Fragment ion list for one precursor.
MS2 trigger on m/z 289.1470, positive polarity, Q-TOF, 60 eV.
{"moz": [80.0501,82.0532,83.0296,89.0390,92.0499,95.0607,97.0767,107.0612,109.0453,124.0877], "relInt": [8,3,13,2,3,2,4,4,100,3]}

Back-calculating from [M+H]+, 289.1470 - 1.0073 yields a neutral mass of 288.1397 Da.
We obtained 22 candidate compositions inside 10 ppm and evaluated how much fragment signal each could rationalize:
C12H18F2N4O2 -0.2 ppm, 100%
C13H22FN2O2P -2.0 ppm, 100%
C15H17FN4O +3.8 ppm, 100%
C12H21FN4OS -7.9 ppm, 100%
C8H14F2N10 +9.1 ppm, 100%
Fragment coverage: C15H17FN4O equals C8H14F2N10. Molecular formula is C15H17FN4O (+3.8 ppm, RDBE 9).
So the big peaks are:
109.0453 C7H6F+, loss of C8H12N4O; fluorobenzyl
82.0532 C4H6N2+, loss of C11H12FN2O
Matched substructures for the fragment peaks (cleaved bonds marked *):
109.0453 *Cc1ccccc1F
Final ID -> O=C(Cc1ccccc1F)Nc1cn[nH]c1C1CCNC1 | C15H17FN4O
